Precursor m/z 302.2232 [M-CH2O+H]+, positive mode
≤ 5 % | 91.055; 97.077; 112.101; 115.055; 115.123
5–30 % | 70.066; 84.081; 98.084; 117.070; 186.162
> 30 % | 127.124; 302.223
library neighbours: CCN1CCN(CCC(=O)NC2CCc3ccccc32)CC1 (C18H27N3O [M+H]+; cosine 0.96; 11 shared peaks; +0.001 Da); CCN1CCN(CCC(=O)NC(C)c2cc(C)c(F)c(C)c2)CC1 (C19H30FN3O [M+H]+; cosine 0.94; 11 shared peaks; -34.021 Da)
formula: C19H29N3O2
fragments: 127.124 C7H15N2+, 84.081 C5H10N+, 70.066 C4H8N+
smiles: Cc1cccc(C)c1NC(=O)CN1CCN(CC2CCOC2)CC1
instrument: Bruker timsTOF Pro 2
collision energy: 20/40/60 eV combined
ccs: 181.8
